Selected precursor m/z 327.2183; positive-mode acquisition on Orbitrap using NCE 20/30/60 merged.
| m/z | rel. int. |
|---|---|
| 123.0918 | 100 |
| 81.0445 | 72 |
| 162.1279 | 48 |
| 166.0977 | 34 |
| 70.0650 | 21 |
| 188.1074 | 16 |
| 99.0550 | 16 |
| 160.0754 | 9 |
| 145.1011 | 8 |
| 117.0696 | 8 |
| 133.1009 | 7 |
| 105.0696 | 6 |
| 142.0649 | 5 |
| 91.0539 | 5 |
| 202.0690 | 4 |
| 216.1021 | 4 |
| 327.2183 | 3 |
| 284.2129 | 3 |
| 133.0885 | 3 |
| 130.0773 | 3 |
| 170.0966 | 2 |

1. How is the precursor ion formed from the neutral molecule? [M+H]+
2. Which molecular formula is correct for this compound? C19H26N4O
3. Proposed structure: CCc1ccc2c(c1)CCN(C(=O)NCc1ccn(C(C)C)n1)C2
